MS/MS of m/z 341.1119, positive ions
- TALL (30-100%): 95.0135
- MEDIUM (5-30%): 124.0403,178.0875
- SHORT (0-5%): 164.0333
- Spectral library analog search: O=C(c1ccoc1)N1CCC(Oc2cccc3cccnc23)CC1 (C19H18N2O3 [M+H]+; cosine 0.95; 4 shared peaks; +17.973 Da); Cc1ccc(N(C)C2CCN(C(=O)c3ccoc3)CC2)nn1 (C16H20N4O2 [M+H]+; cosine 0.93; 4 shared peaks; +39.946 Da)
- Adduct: [M+H]+
- Neutral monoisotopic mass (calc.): 340.1035
- Candidate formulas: C18H19ClF2O2 (+1.4 ppm), C16H15F3N2O3 (+3.4 ppm), C24H14F2 (-5.1 ppm), C8H19F3N4O5S (+5.3 ppm), C17H21ClO5 (-9.2 ppm); 88 CHNOPSFCl formulas within 10 ppm
- What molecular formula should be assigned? C16H15F3N2O3
- To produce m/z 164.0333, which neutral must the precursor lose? C8H10F3N
- Candidate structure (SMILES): O=C(c1ccco1)N1CCC(Oc2ccc(C(F)(F)F)cn2)CC1
- Instrument: Bruker timsTOF Pro 2
- CE: 40 eV
